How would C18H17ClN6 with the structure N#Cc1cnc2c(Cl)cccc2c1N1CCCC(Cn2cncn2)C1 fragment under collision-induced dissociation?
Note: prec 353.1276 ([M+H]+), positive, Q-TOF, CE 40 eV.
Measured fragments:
(81.0698 31) (C6H9+)
(150.1030 35) (C8H12N3+)
(181.0642 35) (C11H7N3+)
(194.0715 29) (C12H8N3+)
(195.0792 58) (C12H9N3+)
(204.0328 59) (C10H7ClN3+)
(216.0336 91) (C11H7ClN3+)
(229.0474 35)
(230.0484 100) (C12H9ClN3+)
(242.0495 51) (C13H9ClN3+)
(267.0674 49)
(284.0952 82) (C16H15ClN3+)
(353.1276 44) (C18H18ClN6+)
CCS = 175.5
